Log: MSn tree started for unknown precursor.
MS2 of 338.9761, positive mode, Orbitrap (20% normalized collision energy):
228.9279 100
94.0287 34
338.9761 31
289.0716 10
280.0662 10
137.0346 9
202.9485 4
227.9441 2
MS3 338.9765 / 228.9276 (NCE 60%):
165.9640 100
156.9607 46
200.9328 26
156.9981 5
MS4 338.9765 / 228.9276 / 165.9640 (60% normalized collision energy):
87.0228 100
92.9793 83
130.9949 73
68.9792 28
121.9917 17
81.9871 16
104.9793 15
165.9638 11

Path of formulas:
C14H9Cl2N2O2S+, minus C5H6N2O gives C9H3Cl2OS+, minus CClO gives C8H3ClS+
- How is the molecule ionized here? [M+H]+
- Empirical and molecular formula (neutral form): C14H8Cl2N2O2S
- Tentative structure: O=C(NN=Cc1ccoc1)c1sc2cccc(Cl)c2c1Cl
- Name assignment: 3,4-dichloro-N'-(3-furylmethylene)-1-benzothiophene-2-carbohydrazide
